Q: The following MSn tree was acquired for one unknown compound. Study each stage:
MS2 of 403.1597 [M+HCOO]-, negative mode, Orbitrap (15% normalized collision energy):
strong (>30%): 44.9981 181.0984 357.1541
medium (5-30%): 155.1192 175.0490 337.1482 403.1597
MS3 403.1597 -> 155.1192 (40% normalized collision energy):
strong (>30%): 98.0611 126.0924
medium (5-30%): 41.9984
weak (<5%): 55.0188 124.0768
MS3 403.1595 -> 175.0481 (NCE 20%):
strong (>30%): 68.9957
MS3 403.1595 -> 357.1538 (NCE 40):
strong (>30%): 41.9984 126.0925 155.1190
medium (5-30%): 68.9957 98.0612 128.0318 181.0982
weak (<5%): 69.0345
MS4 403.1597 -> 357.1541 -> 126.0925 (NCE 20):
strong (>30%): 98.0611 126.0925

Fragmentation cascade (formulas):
C17H22F3N4O4- -(C9H7F3N2O3)-> C8H15N2O-
C17H22F3N4O4- -(C10H16N2O4)-> C7H6F3N2-
C17H22F3N4O4- -(CH2O2)-> C16H20F3N4O2- -(C9H8F3N3O)-> C7H12NO-
Formula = C16H21F3N4O2
Smiles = CCNC(=O)C1(CNC(=O)NCc2cnccc2C(F)(F)F)CCC1
